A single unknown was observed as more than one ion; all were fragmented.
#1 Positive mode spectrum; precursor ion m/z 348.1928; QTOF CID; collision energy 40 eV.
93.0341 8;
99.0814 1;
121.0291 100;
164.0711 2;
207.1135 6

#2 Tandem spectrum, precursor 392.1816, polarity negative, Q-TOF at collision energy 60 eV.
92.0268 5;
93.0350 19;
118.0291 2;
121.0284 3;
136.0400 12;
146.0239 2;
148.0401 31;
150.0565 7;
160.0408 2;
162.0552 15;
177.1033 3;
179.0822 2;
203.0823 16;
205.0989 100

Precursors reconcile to 347.1855 from 348.1928 as [M+H]+; 347.1834 from 392.1816 as [M+HCOO]-.
1. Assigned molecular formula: C18H25N3O4
2. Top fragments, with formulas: from the [M+H]+ precursor, 207.1135 C11H15N2O2+; 121.0291 C7H5O2+; 93.0341 C6H5O+
3. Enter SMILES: CC(NC(=O)N1CCN(C(=O)c2cccc(O)c2)CC1)C1CCCO1
4. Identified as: 4-(3-hydroxybenzoyl)-N-[1-(oxolan-2-yl)ethyl]piperazine-1-carboxamide
